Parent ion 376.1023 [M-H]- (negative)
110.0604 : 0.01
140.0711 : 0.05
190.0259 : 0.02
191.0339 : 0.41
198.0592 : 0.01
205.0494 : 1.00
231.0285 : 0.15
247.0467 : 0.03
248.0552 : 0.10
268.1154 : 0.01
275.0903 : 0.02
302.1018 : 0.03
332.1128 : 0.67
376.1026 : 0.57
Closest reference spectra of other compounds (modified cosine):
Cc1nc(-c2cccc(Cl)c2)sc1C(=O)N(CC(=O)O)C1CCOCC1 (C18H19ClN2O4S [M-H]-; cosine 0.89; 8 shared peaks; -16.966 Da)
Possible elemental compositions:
C19H20FNO4S (-0.3 ppm), C14H15F4N5O3 (-4.0 ppm), C19H23NO3S2 (-6.3 ppm), C13H22F3NO6S (-6.4 ppm); 117 CHNOPSFCl formulas within 10 ppm
Q: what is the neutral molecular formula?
C19H20FNO4S
Formula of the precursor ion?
C19H19FNO4S-
Write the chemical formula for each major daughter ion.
332.1128 C18H19FNO2S-, 302.1018 C17H17FNOS-, 248.0552 C13H11FNOS-, 231.0285 C13H8FOS-, 191.0339 C11H8FS-, 140.0711 C7H10NO2-
Which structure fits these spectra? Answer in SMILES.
Cc1cc(C(=O)N(CC(=O)O)C2CCOCC2)sc1-c1ccc(F)cc1
Instrument:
Bruker timsTOF Pro 2
CE:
20 eV
CCS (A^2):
197.5
